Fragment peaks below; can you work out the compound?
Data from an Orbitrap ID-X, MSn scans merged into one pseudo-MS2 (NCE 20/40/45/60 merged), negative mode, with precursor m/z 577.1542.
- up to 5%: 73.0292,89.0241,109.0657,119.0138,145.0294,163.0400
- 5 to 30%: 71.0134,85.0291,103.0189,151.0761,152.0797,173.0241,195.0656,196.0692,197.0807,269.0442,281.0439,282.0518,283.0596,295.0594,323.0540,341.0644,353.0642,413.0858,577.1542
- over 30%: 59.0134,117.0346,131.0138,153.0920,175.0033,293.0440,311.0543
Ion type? [M-H]-
Elemental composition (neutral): C27H30O14
Elucidated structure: CC1OC(OC2C(c3c(O)cc4oc(-c5ccc(O)cc5)cc(=O)c4c3O)OC(CO)C(O)C2O)C(O)C(O)C1O
Best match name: isovitexin 2''-O-rhamnoside
Occurrence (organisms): Tripterospermum japonicum, Tripterospermum chinense, Crataegus pinnatifida and others
